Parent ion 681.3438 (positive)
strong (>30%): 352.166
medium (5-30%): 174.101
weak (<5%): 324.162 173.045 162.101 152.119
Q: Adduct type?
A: [2M+Na]+
Q: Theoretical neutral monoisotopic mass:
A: 329.1764
Q: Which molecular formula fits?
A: C16H20FN7
Q: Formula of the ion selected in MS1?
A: C32H40F2N14Na+
Q: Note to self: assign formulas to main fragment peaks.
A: 352.166 C16H20FN7Na+; 174.101 C8H13N3Na+
Q: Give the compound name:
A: {[1-(2-fluoro-5-methylphenyl)-1H-1,2,3,4-tetrazol-5-yl]methyl}[1-(4-methyl-1H-pyrazol-1-yl)propan-2-yl]amine
Q: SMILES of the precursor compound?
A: Cc1ccc(F)c(-n2nnnc2CNC(C)Cn2cc(C)cn2)c1
Q: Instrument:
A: Bruker timsTOF Pro 2
Q: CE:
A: stepped 20/40/60 eV
Q: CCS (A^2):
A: 261.5
